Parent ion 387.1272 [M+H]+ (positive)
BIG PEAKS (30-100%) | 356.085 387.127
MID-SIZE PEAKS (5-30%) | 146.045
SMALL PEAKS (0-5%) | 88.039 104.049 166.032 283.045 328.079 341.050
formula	C22H18N4OS
fragments	356.085 C21H14N3OS+
class	Aryl thioethers
smiles	CNC(=O)c1ccccc1Sc1ccc2c(C=Cc3ccccn3)n[nH]c2c1
name	Axitinib
instrument	Orbitrap ID-X
collision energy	NCE 20
